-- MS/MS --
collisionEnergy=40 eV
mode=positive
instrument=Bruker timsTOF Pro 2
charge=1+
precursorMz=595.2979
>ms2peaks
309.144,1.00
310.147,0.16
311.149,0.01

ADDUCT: [2M+Na]+
NEUTRAL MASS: 286.1542
FORMULA: C14H18N6O
RDBE: 9
